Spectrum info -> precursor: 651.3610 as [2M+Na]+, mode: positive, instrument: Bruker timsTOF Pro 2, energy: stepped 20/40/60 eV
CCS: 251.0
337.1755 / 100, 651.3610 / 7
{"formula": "C16H22N6O"}
